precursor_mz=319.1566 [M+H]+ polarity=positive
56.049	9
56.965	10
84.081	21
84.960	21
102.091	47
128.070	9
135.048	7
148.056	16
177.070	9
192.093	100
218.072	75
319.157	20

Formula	C16H19FN4O2
Fragments	218.072 C11H9FN3O+, 192.093 C10H11FN3+, 128.070 C6H10NO2+, 102.091 C5H12NO+, 84.081 C5H10N+, 56.049 C3H6N+
Smiles	c1cc(-c2cc(NC(=O)N3CCCC3CO)nn2C)ccc1F
Name	N-[5-(4-fluorophenyl)-1-methyl-1H-pyrazol-3-yl]-2-(hydroxymethyl)pyrrolidine-1-carboxamide
Instrument	Orbitrap ID-X, MSn scans merged into one pseudo-MS2
Collision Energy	merged NCE 20/30/40/60
